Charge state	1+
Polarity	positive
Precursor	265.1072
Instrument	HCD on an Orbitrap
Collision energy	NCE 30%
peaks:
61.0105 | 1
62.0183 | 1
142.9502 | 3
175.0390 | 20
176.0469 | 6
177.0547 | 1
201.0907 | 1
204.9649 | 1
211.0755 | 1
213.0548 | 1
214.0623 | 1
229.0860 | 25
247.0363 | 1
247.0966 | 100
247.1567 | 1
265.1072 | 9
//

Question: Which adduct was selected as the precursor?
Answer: [M+H]+
Question: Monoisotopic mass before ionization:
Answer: 264.0998
Question: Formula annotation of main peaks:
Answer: 247.0966 C14H15O4+; 229.0860 C14H13O3+; 175.0390 C10H7O3+
Question: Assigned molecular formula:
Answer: C14H16O5
Question: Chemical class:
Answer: Phenylpropanoids and polyketides > Coumarins and derivatives
Question: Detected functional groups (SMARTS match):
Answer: phenol; alcohol; benzene ring
Question: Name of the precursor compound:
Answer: (+)-Peusedanol
Question: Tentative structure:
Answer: CC(C)(O)C(O)Cc1cc2ccc(=O)oc2cc1O
